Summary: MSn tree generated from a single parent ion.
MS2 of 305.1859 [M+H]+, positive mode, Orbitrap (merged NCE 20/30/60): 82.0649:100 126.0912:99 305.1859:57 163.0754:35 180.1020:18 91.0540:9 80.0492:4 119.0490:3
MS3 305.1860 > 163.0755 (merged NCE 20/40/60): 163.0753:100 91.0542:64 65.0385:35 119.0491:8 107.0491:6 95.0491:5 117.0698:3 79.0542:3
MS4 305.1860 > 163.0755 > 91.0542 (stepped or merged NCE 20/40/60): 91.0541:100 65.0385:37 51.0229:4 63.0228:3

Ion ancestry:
C17H25N2O3+ -(C7H14N2O)-> C10H11O2+ -(C3H4O2)-> C7H7+
Question: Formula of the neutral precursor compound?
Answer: C17H24N2O3
Question: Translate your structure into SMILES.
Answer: O=C(CCC1CCNC1)NCCc1ccc2c(c1)OCCO2
